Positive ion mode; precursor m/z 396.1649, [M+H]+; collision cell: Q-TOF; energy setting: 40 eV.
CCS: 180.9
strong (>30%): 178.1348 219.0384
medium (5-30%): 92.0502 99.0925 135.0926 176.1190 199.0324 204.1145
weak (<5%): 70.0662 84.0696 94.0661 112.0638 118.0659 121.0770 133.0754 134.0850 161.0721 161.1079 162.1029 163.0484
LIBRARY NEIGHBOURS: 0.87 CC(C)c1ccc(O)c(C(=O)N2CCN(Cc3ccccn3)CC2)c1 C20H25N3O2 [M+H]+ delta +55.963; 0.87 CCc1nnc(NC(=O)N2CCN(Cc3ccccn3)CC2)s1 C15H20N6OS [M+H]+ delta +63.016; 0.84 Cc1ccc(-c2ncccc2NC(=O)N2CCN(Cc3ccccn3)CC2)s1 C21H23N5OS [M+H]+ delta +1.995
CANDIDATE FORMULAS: C18H20F3N5O2 (+1.8 ppm), C20H29NO3S2 (-3.2 ppm), C16H25N7OS2 (+3.6 ppm); 103 CHNOPSFCl formulas within 10 ppm
FORMULA: C18H20F3N5O2
SMILES: O=C(Nc1cccn(CC(F)(F)F)c1=O)N1CCN(Cc2ccccn2)CC1
